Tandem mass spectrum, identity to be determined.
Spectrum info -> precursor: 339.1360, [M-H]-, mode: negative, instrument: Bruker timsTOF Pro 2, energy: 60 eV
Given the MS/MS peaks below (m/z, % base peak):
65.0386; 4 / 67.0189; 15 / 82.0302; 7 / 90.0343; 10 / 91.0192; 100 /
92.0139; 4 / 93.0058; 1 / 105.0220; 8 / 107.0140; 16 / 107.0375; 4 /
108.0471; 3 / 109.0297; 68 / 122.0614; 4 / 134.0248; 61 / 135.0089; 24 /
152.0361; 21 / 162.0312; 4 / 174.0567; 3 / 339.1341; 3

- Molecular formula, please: C19H20N2O4
- Structure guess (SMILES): O=C(NCC1CC(=O)N(Cc2ccccc2)C1)c1ccc(O)cc1O
